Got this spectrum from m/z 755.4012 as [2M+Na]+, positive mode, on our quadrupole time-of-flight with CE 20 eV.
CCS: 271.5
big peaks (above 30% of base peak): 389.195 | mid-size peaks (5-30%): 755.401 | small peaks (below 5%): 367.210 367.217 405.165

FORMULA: C21H26N4O2
